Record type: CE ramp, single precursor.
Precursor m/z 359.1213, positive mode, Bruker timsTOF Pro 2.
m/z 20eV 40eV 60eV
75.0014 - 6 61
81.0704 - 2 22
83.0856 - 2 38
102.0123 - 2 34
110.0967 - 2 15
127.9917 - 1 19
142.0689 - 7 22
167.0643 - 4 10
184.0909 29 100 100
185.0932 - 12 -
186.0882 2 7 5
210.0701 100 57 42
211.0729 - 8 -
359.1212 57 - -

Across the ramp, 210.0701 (C9H12N3OS+) is the base peak at the low end and 184.0909 (C8H14N3S+) at the high end.
Adduct: [M+H]+
Fragments: 210.0701 C9H12N3OS+; 184.0909 C8H14N3S+; 167.0643 C8H11N2S+; 127.9917 C3H2N3OS+; 102.0123 C2H4N3S+; 83.0856 C6H11+; 81.0704 C6H9+
Formula: C14H22N4O3S2
Smiles: O=C(Nc1nnc(C2CCCCC2)s1)NC1CCS(=O)(=O)CC1
